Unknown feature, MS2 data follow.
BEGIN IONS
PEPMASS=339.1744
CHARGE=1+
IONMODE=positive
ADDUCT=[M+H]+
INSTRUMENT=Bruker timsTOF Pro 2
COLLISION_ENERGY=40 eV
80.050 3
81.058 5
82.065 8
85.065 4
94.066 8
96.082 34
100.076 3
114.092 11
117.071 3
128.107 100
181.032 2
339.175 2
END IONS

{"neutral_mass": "338.1664", "precursor_ion": "C17H27N2O3S+", "fragments": "128.107 C7H14NO+, 114.092 C6H12NO+, 100.076 C5H10NO+, 96.082 C6H10N+, 94.066 C6H8N+, 85.065 C5H9O+, 82.065 C5H8N+, 81.058 C5H7N+", "formula": "C17H26N2O3S", "rdbe": "6", "groups": "methoxy, tertiary amine, sulfonamide, benzene ring, pyrrolidine", "smiles": "c1c(S(=O)(=O)N(C)CC2CC(OC)CN2C)ccc2c1CCC2", "name": "N-{[(2S,4S)-4-methoxy-1-methylpyrrolidin-2-yl]methyl}-N-methyl-2,3-dihydro-1H-indene-5-sulfonamide"}
